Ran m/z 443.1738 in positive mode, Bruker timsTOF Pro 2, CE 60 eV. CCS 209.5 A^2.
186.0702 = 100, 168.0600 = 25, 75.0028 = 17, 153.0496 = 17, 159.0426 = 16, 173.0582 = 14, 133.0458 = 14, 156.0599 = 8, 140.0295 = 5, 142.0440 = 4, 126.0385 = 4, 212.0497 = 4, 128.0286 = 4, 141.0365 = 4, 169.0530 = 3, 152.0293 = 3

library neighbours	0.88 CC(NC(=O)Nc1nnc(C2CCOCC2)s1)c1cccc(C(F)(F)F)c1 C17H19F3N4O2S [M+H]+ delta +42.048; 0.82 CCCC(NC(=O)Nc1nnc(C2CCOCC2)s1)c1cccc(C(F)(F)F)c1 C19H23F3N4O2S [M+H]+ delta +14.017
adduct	[M+H]+
candidate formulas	C20H25F3N4O2S (+3.4 ppm), C13H26F4N4O8 (-4.9 ppm), C14H30F3N2O8P (-6.0 ppm), C20H23ClN8O2 (+7.4 ppm); 222 CHNOPSFCl formulas within 10 ppm
formula	C20H25F3N4O2S
rdbe	9
smiles	CC(C)CC(NC(=O)Nc1nnc(C2CCOCC2)s1)c1cccc(C(F)(F)F)c1
